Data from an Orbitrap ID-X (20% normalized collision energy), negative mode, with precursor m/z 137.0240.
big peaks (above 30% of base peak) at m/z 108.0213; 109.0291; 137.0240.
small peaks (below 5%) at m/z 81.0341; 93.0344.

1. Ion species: [M-H]-
2. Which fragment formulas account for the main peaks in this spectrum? 109.0291 C6H5O2-, 108.0213 C6H4O2-, 81.0341 C5H5O-
3. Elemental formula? C7H6O3
4. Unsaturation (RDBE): 5
5. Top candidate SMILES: Oc1ccc(O)cc1C=O
6. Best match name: 2,5-Dihydroxybenzaldehyde
